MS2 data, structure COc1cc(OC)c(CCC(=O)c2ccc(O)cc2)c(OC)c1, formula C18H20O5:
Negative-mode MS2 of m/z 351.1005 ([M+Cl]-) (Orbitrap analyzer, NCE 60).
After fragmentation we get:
[134.037, 1000][C8H6O2-] [108.021, 564] [92.026, 369][C6H4O-]
